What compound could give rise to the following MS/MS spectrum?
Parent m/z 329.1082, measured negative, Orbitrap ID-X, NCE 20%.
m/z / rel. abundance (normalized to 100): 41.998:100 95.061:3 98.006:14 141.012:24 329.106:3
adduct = [M-H]-
formula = C16H18N4O2S
smiles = Cc1cc(C)n(C(CNC(=O)Nc2cccs2)c2ccco2)n1
